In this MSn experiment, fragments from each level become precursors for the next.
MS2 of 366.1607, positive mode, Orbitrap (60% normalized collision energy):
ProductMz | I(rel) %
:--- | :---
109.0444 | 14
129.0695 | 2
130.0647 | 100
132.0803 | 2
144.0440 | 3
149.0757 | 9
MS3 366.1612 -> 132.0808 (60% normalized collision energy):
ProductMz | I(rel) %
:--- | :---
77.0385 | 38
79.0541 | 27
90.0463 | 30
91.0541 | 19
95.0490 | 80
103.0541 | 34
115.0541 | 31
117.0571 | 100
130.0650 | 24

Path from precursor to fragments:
C21H21FN3O2+ -(C12H11FN2O2)-> C9H10N+
1. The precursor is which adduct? [M+H]+
2. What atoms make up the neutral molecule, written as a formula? C21H20FN3O2
3. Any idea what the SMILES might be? NC(=O)c1cn(CC(=O)N2CCCC2c2ccc(F)cc2)c2ccccc12
